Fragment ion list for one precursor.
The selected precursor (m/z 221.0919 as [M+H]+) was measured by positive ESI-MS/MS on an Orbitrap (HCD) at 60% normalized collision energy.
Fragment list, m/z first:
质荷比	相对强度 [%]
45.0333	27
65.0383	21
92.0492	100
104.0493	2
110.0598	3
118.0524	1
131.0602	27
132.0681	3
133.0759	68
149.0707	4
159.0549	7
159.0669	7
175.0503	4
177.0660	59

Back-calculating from [M+H]+, 221.0919 - 1.0073 yields a neutral mass of 220.0846 Da.
Of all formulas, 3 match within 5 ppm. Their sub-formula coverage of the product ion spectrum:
C9H14F2N2S +0.2 ppm, 36%
C11H12N2O3 -0.8 ppm, 98%
C6H13ClN6O +3.1 ppm, 34%
The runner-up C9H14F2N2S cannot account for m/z 177.0660, which C11H12N2O3 explains as C9H9N2O2+.
Most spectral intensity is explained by C11H12N2O3; it sits at -0.8 ppm with RDBE 7.
The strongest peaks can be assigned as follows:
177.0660 C9H9N2O2+, loss of C2H4O
159.0549 C9H7N2O+, loss of C2H6O2
133.0759 C8H9N2+, loss of C3H4O3
131.0602 C8H7N2+, loss of C3H6O3
45.0333 C2H5O+, loss of C9H8N2O2
Fragmentation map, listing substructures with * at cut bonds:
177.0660 *n1c(C)nc2cc(C(=O)O)ccc21
133.0759 *c1ccc2c(c1)nc(C)n2*
131.0602 *c1ccc2c(c1)nc(C)n2*
The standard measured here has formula C11H12N2O3 and structure Cc1nc2cc(C(=O)O)ccc2n1CCO.
